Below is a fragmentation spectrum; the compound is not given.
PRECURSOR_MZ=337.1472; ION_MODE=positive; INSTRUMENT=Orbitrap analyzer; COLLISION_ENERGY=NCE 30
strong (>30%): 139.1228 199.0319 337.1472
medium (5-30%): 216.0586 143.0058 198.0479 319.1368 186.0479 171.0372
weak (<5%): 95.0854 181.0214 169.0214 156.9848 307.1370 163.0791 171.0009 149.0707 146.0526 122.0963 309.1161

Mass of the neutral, [M+H]+ basis: 337.1472 - 1.0073 = 336.1399 Da
Elemental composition C18H22ClFN2O (-1.6 ppm, RDBE 8), picked from 27 formulas within 5 ppm.
So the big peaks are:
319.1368 C18H21ClFN2+, loss of water (H2O)
216.0586 C10H12ClFNO+, loss of C8H11N
199.0319 C10H9ClFO+, loss of C8H14N2
198.0479 C10H10ClFN+, loss of C8H13NO
186.0479 C9H10ClFN+, loss of C9H13NO
143.0058 C7H5ClF+, loss of C11H18N2O
139.1228 C8H15N2+, loss of C10H8ClFO
Cleavage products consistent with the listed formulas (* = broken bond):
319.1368 *CCC(NC1CCC(C)(C#N)CC1)C(*)c1ccc(Cl)c(F)c1
216.0586 *NC1CCOC1c1ccc(Cl)c(F)c1
199.0319 *C1CCOC1c1ccc(Cl)c(F)c1
143.0058 *C(*)c1ccc(Cl)c(F)c1
Note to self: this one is CC1(C#N)CCC(NC2CCOC2c2ccc(Cl)c(F)c2)CC1, C18H22ClFN2O.
